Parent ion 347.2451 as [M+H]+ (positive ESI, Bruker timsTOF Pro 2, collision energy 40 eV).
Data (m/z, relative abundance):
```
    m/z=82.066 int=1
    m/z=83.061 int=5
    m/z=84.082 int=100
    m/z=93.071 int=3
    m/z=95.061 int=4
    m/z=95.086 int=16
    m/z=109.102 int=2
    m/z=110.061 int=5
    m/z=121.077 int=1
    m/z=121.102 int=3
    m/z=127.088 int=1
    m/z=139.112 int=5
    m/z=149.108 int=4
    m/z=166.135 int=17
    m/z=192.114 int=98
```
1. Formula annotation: C19H30N4O2
2. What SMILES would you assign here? Cc1cnn(C2CCCN(C(=O)NC3CCCC34CCOCC4)C2)c1
